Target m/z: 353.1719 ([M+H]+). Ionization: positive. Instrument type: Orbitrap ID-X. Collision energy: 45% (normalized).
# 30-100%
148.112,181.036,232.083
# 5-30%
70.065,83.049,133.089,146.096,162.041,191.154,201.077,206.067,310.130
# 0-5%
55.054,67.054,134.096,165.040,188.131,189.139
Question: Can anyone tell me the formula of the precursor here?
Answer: C18H21N6O2+
Question: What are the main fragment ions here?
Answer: 310.130 C16H16N5O2+, 232.083 C10H10N5O2+, 206.067 C8H8N5O2+, 148.112 C10H14N+, 133.089 C9H11N+
Question: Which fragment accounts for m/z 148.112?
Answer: C10H14N+
Question: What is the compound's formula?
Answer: C18H20N6O2
Question: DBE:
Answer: 12
Question: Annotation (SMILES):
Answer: Cc1cccc(N2CCN(C(=O)c3[nH]nc4c(=O)[nH]cnc34)CC2)c1C
